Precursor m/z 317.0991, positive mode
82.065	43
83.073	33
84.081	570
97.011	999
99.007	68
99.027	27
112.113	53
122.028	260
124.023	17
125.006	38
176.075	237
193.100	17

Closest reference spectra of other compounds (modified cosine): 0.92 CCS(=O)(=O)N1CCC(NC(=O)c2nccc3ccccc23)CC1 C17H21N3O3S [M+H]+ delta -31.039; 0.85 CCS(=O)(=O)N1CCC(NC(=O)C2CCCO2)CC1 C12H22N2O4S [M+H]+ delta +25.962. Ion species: [M+H]+. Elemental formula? C13H20N2O3S2. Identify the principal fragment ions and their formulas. 176.075 C7H14NO2S+, 122.028 C3H8NO2S+, 97.011 C5H5S+, 84.081 C5H10N+, 82.065 C5H8N+. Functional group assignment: amide; sulfonamide; piperidine; thiophene. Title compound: N-[1-(ethanesulfonyl)piperidin-4-yl]-2-(thiophen-2-yl)acetamide. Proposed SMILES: CCS(=O)(=O)N1CCC(NC(=O)Cc2cccs2)CC1. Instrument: Bruker timsTOF Pro 2. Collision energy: 40 eV. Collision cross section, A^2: 167.3.
